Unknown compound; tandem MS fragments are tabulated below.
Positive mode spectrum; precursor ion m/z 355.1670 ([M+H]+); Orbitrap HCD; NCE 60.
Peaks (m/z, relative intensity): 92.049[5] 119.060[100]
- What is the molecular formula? C21H18N6
- What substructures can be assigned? aniline nitrogen, benzene ring
- Tentative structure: Nc1ccc(-c2nc(-c3ccc(N)cc3)nc(-c3ccc(N)cc3)n2)cc1
